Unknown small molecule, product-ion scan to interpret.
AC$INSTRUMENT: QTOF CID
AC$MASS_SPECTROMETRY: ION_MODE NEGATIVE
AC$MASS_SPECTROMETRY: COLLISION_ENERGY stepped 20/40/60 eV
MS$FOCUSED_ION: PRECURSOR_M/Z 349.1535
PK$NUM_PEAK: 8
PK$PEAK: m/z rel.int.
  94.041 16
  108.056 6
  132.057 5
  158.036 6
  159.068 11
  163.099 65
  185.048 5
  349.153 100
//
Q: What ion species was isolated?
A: [M-H]-
Q: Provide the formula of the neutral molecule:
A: C17H18N8O
Q: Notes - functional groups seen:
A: urea, pyridine, piperazine, pyrazole
Q: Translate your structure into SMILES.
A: O=C(Nc1cccnc1-n1cccn1)N1CCN(c2cnccn2)CC1
